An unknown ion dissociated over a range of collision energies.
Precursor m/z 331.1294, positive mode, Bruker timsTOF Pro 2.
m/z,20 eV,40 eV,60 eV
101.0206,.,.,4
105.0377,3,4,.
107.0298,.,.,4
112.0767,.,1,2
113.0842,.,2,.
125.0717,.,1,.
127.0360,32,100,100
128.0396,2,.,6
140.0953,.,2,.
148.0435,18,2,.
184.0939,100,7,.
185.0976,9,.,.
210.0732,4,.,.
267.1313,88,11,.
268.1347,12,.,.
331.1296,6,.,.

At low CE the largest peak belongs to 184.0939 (C10H12F2N+); by high CE, 127.0360 (C7H5F2+) is largest.
1. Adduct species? [M+H]+
2. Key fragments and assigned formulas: 267.1313 C14H17F2N2O+, 184.0939 C10H12F2N+, 148.0435 C5H10NO2S+, 127.0360 C7H5F2+
3. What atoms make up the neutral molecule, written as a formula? C15H20F2N2O2S
4. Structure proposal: CC(CS(C)=O)NC(=O)N(Cc1c(F)cccc1F)C1CC1
